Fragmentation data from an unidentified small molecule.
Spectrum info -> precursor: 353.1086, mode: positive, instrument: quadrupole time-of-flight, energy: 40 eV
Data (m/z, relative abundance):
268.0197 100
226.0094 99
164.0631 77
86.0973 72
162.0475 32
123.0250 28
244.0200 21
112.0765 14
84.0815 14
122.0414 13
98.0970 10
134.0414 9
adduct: [M+H]+
formula: C15H17FN4O3S
smiles: O=C(CS(=O)(=O)c1nnc(-c2ccccc2F)[nH]1)N1CCCCC1
name: 2-{[5-(2-fluorophenyl)-4H-1,2,4-triazol-3-yl]sulfonyl}-1-(piperidin-1-yl)ethan-1-one
